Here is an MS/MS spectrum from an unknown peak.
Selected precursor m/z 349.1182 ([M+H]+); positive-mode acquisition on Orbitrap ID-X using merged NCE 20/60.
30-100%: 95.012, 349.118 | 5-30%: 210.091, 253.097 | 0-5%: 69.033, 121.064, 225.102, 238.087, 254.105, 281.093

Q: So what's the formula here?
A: C20H16N2O4
Q: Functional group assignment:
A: amide, phenol, benzene ring, furan
Q: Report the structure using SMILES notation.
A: Cc1cc(C)c2oc(-c3cc(NC(=O)c4ccco4)ccc3O)nc2c1
